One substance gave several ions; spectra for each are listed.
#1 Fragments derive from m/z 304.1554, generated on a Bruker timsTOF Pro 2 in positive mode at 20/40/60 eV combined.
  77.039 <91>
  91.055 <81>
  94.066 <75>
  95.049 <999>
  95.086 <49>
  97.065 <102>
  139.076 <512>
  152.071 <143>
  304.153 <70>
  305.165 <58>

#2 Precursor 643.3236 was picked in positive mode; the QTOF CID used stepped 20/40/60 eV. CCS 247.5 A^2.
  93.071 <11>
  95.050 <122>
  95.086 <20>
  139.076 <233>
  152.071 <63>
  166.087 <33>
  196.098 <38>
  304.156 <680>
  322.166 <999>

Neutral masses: 321.1587 from 304.1554 as [M+H-H2O]+, 321.1582 from 643.3236 as [2M+H]+.
Question: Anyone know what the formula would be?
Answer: C17H23NO5
Question: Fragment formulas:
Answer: from the [2M+H]+ precursor, 322.166 C17H24NO5+; 304.156 C17H22NO4+; 152.071 C8H10NO2+; 139.076 C8H11O2+; 95.050 C6H7O+
Question: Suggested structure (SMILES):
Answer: Cc1ccccc1OCC(=O)NCC(C(=O)O)C1CCOCC1
Question: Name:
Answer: 3-[2-(2-methylphenoxy)acetamido]-2-(oxan-4-yl)propanoic acid
